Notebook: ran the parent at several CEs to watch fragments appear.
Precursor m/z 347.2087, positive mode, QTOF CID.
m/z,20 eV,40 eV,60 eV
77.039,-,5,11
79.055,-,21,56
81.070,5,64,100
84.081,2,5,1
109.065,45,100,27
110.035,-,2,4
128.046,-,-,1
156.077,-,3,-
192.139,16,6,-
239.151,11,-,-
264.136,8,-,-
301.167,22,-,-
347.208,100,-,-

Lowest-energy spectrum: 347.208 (C18H27N4O3+) on top. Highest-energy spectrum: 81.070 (C6H9+) on top.
1. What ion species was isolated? [M+H]+
2. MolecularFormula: C18H26N4O3
3. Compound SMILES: C1CN(C(=O)C2=CCCCC2)CCC1n1[nH]cc(C(=O)OCC)c1=N
